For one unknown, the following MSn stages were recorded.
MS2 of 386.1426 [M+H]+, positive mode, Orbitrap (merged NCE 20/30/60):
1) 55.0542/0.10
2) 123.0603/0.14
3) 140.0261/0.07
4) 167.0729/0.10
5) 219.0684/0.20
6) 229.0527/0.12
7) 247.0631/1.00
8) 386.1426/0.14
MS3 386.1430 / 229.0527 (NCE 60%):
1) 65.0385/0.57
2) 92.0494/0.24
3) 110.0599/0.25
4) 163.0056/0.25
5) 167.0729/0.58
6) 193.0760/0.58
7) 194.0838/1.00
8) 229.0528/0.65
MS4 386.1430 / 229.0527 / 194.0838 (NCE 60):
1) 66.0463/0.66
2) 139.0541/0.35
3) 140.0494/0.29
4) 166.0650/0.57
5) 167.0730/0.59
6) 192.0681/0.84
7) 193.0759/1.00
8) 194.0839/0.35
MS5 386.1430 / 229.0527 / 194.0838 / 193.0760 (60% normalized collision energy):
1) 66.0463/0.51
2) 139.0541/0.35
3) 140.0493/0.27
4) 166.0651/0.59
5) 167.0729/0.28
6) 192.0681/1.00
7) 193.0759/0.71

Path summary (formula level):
C21H22ClFN3O+, minus C8H12FNO gives C13H10ClN2+, minus Cl gives C13H10N2+, minus H gives C13H9N2+
Question: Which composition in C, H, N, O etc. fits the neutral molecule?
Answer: C21H21ClFN3O
Question: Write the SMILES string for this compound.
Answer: C(#N)c1cc(Cl)ccc1N1CCC(C(=O)NCCc2ccccc2F)CC1
